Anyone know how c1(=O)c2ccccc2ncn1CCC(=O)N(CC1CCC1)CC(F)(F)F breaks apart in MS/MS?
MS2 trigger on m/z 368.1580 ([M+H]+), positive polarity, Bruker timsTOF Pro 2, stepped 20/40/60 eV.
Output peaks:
Product m/z	abundance
106.0102	467
124.0373	26
126.0165	446
136.0373	24
147.0556	93
154.0478	464
201.0662	89
222.1103	263
368.1584	1000
CCS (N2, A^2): 181.8
